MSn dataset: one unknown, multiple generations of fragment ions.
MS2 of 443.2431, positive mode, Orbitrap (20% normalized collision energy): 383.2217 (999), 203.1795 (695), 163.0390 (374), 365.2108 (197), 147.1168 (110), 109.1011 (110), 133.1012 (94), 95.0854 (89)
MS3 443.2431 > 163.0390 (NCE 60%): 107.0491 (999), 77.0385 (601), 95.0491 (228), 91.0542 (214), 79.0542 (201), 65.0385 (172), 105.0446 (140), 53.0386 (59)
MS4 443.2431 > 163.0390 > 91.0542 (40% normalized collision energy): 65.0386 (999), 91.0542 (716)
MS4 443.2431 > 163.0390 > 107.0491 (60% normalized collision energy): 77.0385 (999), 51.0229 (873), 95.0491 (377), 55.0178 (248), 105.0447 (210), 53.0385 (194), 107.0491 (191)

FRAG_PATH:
C26H35O6+ -(C17H28O3)-> C9H7O3+ -(C2O3)-> C7H7+
C26H35O6+ -(C17H28O3)-> C9H7O3+ -(C2O2)-> C7H7O+
{"adduct": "[M+H]+", "formula": "C26H34O6", "class": "Phenylpropanoids and polyketides > Coumarins and derivatives", "name": "3-O-Acetylepisamarcandin", "smiles": "CC(=O)OC1CCC2(C)C(COc3ccc4ccc(=O)oc4c3)C(C)(O)CCC2C1(C)C"}
